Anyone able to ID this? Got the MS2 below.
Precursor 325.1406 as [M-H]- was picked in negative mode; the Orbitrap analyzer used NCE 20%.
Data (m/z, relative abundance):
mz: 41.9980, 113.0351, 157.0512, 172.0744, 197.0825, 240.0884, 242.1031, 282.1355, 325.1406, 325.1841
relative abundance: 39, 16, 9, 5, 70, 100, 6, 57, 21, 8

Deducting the [M-H]- adduct from the precursor gives 325.1406 + 1.0073 = 326.1479 Da.
Against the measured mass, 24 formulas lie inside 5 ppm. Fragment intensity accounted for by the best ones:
C16H26N2OS2 -2.4 ppm, 67%
C12H23FN2O7 -3.2 ppm, 98%
C8H19F5N6O2 -3.3 ppm, 77%
C16H18N6O2 -3.8 ppm, 100%
C8H20ClFN10O -4.7 ppm, 69%
C16H18N6O2 (-3.8 ppm, RDBE 11) gives the best fit to the product ions.
What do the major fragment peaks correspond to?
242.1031 C12H12N5O-, loss of C4H5NO
240.0884 C12H10N5O-, loss of C4H7NO
197.0825 C11H9N4-, loss of C5H8N2O2
172.0744 C9H8N4-, loss of C7H9N2O2
157.0512 C8H5N4-, loss of C8H12N2O2
41.9980 CNO-, loss of C15H17N5O; cyanate
Here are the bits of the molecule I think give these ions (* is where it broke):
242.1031 *Cc1nnc2cc(-c3nc(C4CC4)no3)ccn12
240.0884 *Cc1nnc2cc(-c3nc(C4CC4)no3)ccn12
The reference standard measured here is 2-[7-(3-CYCLOPROPYL-1,2,4-OXADIAZOL-5-YL)-[1,2,4]TRIAZOLO[4,3-A]PYRIDIN-3-YL]-N-(PROPAN-2-YL)ACETAMIDE, C16H18N6O2, CC(C)NC(=O)Cc1nnc2cc(-c3nc(C4CC4)no3)ccn12.
